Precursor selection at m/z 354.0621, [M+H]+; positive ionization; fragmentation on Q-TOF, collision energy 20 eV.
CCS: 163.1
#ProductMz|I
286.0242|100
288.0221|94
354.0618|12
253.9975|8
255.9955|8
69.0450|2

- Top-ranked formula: C15H17BrFN3O
- Give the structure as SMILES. C1(OC)CC(c2ncc[nH]2)N(Cc2c(F)cccc2Br)C1
